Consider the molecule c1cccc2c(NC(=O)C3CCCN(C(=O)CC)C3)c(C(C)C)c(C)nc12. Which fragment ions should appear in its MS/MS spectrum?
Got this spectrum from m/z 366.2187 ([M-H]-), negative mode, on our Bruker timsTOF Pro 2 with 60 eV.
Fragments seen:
{"msms": [[199.124,100],[310.192,25],[98.061,18],[196.065,10],[221.109,9],[197.108,8],[157.077,6],[211.087,6]]}
Ion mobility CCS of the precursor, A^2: 194.3
